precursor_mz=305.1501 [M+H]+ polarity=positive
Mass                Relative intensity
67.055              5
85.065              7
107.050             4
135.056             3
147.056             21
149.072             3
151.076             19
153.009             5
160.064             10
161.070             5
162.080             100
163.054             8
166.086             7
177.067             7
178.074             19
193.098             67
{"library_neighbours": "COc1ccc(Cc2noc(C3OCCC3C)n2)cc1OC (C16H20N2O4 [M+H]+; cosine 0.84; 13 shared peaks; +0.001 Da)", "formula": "C16H20N2O4", "fragments": "193.098 C10H13N2O2+; 162.080 C9H10N2O+; 147.056 C8H7N2O+", "rdbe": "8", "smiles": "COc1ccc(Cc2noc(C3CCOCC3)n2)cc1OC", "name": "3-[(3,4-dimethoxyphenyl)methyl]-5-(oxan-4-yl)-1,2,4-oxadiazole", "instrument": "Bruker timsTOF Pro 2", "collision_energy": "40 eV", "ccs": "175.3"}
